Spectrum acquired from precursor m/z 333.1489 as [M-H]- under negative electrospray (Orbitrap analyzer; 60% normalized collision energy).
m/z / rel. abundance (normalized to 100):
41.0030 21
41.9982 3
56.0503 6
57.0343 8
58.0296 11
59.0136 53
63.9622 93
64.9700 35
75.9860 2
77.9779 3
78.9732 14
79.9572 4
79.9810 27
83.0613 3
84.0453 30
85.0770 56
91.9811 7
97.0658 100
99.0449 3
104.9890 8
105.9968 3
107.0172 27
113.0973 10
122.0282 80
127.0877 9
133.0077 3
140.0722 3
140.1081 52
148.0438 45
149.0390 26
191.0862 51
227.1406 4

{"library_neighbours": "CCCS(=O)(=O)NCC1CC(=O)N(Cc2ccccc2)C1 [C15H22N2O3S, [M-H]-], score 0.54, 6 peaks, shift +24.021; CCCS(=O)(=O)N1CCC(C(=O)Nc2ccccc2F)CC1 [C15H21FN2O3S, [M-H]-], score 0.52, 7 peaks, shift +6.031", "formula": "C14H26N2O5S", "fragments": "122.0282 C3H8NO2S-; 97.0658 C6H9O-; 85.0770 C4H9N2-; 63.9622 O2S-; 59.0136 C2H3O2-", "smiles": "CCCS(=O)(=O)N1CCN(C(=O)CC(C)(C)CC(=O)O)CC1"}
